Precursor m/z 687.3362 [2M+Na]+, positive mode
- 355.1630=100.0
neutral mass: 332.1736
formula: C18H24N2O4
fragments: 355.1630 C18H24N2NaO4+
instrument: Bruker timsTOF Pro 2
collision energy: 40 eV
ccs: 258.5
